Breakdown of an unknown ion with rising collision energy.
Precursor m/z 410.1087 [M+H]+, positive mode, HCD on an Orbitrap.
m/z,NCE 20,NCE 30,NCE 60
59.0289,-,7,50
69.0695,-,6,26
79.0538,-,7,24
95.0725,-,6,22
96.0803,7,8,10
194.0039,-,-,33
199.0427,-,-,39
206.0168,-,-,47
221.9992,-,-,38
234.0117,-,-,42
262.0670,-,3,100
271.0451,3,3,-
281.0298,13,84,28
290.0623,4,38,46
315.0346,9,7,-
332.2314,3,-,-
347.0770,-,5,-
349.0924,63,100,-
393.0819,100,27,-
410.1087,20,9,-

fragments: 393.0819 C19H16ClF2N2O3+, 349.0924 C18H16ClF2N2O+, 290.0623 C15H10F2NO3+, 281.0298 C13H8ClF2N2O+, 234.0117 C12H6ClFNO+, 96.0803 C6H10N+, 95.0725 C6H9N+, 79.0538 C6H7+
formula: C19H18ClF2N3O3
smiles: NC1CN(c2c(F)cc3c(=O)c(C(=O)O)cn(C4CC4F)c3c2Cl)CC12CC2
name: Sitafloxacin
